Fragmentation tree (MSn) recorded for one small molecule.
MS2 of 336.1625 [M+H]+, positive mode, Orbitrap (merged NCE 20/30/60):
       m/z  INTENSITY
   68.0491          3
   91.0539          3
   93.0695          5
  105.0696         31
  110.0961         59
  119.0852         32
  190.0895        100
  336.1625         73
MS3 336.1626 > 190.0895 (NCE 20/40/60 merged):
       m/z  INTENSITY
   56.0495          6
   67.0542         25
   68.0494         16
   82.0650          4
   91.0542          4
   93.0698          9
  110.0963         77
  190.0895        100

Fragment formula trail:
C18H26NO3S+ -(C10H10O)-> C8H16NO2S+
What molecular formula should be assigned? C18H25NO3S. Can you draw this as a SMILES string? Cc1ccccc1CCC(=O)N1C2CCC1CC(S(C)(=O)=O)C2.
